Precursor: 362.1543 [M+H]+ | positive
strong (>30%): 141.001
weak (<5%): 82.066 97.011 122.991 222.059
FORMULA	C18H23N3O3S
FRAGMENTS	141.001 C6H5O2S+, 97.011 C5H5S+
SMILES	OC(=O)c1cc(CN2CCC(Cc3nc(C4CCC4)no3)CC2)cs1
INSTRUMENT	Bruker timsTOF Pro 2
COLLISION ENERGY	40 eV
CCS	187.0
